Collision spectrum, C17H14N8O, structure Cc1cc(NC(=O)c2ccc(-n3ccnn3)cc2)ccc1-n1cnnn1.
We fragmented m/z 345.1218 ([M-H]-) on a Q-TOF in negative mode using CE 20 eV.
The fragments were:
116.050 (181, C8H6N-), 145.064 (63), 146.072 (47, C8H8N3-), 172.052 (393, C9H6N3O-), 249.091 (160), 262.099 (32, C16H12N3O-), 289.110 (999), 290.107 (301), 302.094 (61), 317.117 (136), 345.123 (153, C17H13N8O-)
